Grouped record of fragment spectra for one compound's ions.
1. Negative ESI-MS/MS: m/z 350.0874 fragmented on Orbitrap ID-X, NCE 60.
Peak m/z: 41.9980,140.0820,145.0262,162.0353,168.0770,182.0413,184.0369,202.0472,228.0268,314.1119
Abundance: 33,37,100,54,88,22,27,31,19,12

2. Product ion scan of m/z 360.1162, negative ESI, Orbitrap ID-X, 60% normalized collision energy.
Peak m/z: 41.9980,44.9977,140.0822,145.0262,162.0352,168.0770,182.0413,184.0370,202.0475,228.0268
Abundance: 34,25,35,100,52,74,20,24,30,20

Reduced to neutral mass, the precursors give 315.1180 from 350.0874 as [M+Cl]-, 315.1180 from 360.1162 as [M+HCOO]-.
Formula	C14H16F3N3O2
Fragments	from the [M+HCOO]- precursor, 168.0770 C7H10N3O2-; 140.0822 C6H10N3O-; 41.9980 CNO-
Smiles	O=C(CNC(=O)c1cccc(C(F)(F)F)c1)NC1CCNC1
